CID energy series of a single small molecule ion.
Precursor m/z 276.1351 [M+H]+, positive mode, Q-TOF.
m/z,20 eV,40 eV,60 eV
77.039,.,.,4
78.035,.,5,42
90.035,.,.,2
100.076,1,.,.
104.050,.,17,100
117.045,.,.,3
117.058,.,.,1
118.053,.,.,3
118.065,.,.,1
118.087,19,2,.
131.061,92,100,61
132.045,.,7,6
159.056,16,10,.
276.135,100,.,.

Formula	C14H17N3O3
Smiles	O=C(Cc1cnn2ccccc12)N1CCOC(CO)C1
